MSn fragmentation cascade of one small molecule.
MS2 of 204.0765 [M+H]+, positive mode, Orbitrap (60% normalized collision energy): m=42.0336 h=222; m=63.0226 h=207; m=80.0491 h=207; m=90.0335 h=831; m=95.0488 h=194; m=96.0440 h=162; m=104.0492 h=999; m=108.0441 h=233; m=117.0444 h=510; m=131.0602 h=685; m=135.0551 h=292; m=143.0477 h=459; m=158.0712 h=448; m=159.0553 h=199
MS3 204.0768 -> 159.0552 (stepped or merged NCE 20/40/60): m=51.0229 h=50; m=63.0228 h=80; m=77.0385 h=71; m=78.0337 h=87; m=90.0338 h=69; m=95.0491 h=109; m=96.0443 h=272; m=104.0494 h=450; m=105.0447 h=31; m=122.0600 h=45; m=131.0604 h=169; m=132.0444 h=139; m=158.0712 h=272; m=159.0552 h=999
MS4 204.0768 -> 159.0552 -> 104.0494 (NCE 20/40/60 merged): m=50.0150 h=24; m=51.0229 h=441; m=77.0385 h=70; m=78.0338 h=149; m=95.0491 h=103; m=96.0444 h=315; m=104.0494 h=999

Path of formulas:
C10H10N3O2+ -(CH3NO)-> C9H7N2O+ -(C2HNO)-> C7H6N+
formula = C10H9N3O2
smiles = c1(-c2ncccc2C(=O)O)cnn(C)c1
